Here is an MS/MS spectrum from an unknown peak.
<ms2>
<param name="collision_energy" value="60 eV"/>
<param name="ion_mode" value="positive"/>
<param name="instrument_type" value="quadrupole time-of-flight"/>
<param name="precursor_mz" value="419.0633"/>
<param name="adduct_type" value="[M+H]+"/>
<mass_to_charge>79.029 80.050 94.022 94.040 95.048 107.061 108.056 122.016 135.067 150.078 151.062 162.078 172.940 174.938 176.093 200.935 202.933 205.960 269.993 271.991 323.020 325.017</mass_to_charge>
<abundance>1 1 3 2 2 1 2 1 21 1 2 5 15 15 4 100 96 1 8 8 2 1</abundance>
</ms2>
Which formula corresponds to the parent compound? C17H16BrFN6O. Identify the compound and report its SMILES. Cc1nnc2ccc(N3CCN(C(=O)c4ccc(Br)cc4F)CC3)nn12.
